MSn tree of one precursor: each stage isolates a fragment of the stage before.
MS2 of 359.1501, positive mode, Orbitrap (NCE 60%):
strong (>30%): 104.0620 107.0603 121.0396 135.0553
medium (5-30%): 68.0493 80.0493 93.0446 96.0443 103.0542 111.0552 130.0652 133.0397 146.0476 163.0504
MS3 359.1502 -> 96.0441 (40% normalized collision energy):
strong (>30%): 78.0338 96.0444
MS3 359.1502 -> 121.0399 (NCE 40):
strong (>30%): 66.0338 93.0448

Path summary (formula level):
C21H19N4O2+ -(C16H13N3O)-> C5H6NO+
What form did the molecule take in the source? [M+H]+. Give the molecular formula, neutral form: C21H18N4O2. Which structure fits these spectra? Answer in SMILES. c1ccc(-c2cc(Cc3ccc(COc4ccccn4)cc3)no2)c(N)n1.
